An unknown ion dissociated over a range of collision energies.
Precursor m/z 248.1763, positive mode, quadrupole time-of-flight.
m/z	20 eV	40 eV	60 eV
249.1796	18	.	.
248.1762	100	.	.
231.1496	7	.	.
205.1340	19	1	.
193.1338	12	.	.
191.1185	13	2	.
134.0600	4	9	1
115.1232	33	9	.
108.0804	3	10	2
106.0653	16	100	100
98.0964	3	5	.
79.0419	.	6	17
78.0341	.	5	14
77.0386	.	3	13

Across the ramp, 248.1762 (C14H22N3O+) is the base peak at the low end and 106.0653 (C7H8N+) at the high end.
Q: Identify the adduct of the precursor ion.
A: [M+H]+
Q: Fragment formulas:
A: 205.1340 C12H17N2O+; 193.1338 C11H17N2O+; 191.1185 C11H15N2O+; 115.1232 C6H15N2+; 108.0804 C7H10N+; 106.0653 C7H8N+; 79.0419 C5H5N+; 78.0341 C5H4N+
Q: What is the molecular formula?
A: C14H21N3O
Q: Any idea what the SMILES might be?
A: CC1CN(C(=O)C(C)c2cccnc2)CC(C)N1
